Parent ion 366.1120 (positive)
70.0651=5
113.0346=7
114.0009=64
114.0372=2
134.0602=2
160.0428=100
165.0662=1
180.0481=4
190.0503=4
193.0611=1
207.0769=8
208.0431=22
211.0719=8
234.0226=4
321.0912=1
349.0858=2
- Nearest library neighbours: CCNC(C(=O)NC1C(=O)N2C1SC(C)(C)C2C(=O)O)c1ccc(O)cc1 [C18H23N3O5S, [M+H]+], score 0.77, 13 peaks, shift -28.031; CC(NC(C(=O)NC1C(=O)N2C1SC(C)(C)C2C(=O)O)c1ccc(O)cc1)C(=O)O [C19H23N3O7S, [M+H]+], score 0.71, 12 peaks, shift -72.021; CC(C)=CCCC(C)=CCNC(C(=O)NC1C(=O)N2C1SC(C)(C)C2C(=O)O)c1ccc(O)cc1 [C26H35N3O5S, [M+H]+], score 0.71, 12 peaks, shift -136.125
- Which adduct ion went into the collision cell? [M+H]+
- Which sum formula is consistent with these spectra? C16H19N3O5S
- Main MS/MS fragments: 208.0431 C10H10NO2S+; 160.0428 C6H10NO2S+; 114.0009 C4H4NOS+
- Determine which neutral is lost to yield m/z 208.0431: C6H10N2O3
- State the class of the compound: Organoheterocyclic compounds > Lactams > Beta lactams
- Biosynthetic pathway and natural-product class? Amino acids and Peptides; β-lactams
- Which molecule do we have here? amoxicillin
- Structure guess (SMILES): CC1(C)SC2C(NC(=O)C(N)c3ccc(O)cc3)C(=O)N2C1C(=O)O
- From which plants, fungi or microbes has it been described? Podophyllum peltatum, Arundo donax
- Instrument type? Orbitrap ID-X
- Collision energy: NCE 20
